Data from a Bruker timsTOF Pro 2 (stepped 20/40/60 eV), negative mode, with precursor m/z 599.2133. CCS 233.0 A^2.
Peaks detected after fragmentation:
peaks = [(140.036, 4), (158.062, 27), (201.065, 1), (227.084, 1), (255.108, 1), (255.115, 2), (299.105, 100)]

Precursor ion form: [2M-H]-. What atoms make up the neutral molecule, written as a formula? C16H16N2O4. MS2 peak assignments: 299.105 C16H15N2O4-, 158.062 C10H8NO-, 140.036 C6H6NO3-. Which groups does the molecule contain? carboxylic acid; amide; benzene ring; pyridine. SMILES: Cc1c(C(=O)NC2CC(C(=O)O)C2)[nH]c(=O)c2ccccc12. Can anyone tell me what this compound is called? (1r,3r)-3-(4-methyl-1-oxo-1,2-dihydroisoquinoline-3-amido)cyclobutane-1-carboxylic acid.
